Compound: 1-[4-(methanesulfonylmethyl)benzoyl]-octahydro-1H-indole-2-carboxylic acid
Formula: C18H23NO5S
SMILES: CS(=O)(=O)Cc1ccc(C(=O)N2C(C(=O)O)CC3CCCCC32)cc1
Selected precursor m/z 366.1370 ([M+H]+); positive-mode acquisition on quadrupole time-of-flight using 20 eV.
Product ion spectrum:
Major: m/z 197.0275 [C9H9O3S+], 320.1327 [C17H22NO3S+], 366.1379 [C18H24NO5S+]
Moderate: m/z 124.1128 [C8H14N+]
Minor: m/z 118.0418 [C8H6O+], 214.0542 [C9H12NO3S+]
CCS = 186.5
